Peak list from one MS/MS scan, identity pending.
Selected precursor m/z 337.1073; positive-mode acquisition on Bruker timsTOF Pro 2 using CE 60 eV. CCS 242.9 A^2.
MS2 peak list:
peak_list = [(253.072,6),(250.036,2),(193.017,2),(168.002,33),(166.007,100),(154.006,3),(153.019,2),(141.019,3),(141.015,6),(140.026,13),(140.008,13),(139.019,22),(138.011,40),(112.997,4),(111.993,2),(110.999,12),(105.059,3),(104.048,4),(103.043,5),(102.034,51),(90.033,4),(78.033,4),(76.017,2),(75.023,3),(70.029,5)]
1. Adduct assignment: [M+H]+
2. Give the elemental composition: C15H17ClN4O3
3. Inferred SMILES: Cc1nc(CNc2ccc(C(=O)N3CCOCC3)c(Cl)c2)no1
